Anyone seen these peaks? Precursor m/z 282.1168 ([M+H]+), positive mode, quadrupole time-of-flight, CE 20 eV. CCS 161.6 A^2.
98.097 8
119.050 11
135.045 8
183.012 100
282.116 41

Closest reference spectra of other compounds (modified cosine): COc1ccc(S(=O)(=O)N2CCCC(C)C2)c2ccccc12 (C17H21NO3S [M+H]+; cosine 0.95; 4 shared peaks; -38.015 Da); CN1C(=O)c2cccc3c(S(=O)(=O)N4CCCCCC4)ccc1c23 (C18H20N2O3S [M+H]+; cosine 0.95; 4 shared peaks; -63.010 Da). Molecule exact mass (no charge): 281.1086. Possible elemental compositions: C9H14F3N5O2 (-1.6 ppm), C14H19NO3S (+3.4 ppm), C11H23NO3S2 (-8.6 ppm); 20 CHNOPSFCl formulas within 10 ppm. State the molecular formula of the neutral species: C14H19NO3S. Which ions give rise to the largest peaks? 183.012 C8H7O3S+, 119.050 C8H7O+, 98.097 C6H12N+. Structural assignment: CC1CCCN(S(=O)(=O)c2ccc3c(c2)CCO3)C1.
